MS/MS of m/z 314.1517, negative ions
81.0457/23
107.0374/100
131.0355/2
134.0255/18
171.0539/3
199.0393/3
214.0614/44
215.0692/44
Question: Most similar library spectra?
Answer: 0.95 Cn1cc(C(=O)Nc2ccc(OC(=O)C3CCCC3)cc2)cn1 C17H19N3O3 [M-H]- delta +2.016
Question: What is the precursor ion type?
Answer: [M-H]-
Question: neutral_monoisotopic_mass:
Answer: 315.1583
Question: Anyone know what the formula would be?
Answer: C17H21N3O3
Question: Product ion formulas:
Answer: 215.0692 C13H11O3-; 214.0614 C11H8N3O2-; 107.0374 C6H5NO-
Question: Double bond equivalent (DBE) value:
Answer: 9
Question: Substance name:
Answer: 4-(1-methyl-1H-pyrazole-4-amido)phenyl 2-ethylbutanoate
Question: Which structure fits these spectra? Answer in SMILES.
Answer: CCC(CC)C(=O)Oc1ccc(NC(=O)c2cnn(C)c2)cc1
Question: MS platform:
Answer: Bruker timsTOF Pro 2
Question: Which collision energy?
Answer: 40 eV
Question: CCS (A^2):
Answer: 188.3
